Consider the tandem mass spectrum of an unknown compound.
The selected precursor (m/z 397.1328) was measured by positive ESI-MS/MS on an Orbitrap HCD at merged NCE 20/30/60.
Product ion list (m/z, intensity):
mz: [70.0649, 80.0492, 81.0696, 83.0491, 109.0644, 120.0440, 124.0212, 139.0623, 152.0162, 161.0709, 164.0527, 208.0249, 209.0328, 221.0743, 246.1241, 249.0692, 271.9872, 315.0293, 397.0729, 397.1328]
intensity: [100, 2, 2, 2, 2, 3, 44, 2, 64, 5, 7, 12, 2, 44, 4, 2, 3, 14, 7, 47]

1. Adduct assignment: [M+H]+
2. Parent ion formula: C20H21N4O3S+
3. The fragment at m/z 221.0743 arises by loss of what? C9H8N2O2
4. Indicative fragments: 70.0649 = pyrrolinium (proline/pyrrolidine immonium)
5. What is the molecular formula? C20H20N4O3S
6. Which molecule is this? 1-{2-[3-(2-METHOXYPHENYL)-1,2,4-OXADIAZOL-5-YL]PYRROLIDIN-1-YL}-2-(PYRIDIN-4-YLSULFANYL)ETHAN-1-ONE
7. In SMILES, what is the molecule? COc1ccccc1-c1noc(C2CCCN2C(=O)CSc2ccncc2)n1
